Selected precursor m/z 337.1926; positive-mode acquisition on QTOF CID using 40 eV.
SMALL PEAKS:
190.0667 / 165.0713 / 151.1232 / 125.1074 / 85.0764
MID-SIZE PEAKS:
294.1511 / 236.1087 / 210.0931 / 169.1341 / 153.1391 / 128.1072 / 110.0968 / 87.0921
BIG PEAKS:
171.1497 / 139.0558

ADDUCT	[M+H]+
NEUTRAL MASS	336.1849
PRECURSOR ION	C18H26FN2O3+
FRAGMENTS	236.1087 C13H15FNO2+; 210.0931 C11H13FNO2+; 171.1497 C9H19N2O+; 153.1391 C9H17N2+; 139.0558 C8H8FO+
FORMULA	C18H25FN2O3
GROUPS	amide; alcohol; methoxy; tertiary amine; benzene ring; piperazine; aryl fluoride
SMILES	COc1ccc(CC(=O)N2CCN(C3CCCC3O)CC2)cc1F
